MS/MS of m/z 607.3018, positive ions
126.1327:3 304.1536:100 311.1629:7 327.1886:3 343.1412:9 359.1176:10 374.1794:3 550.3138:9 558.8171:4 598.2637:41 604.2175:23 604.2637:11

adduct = [2M+H]+
formula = C17H21NO4
smiles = c1c(C(=O)O)cccc1C(=O)N1CCC(C2CCCO2)CC1
instrument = Bruker timsTOF Pro 2
collision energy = 20 eV
ccs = 231.4
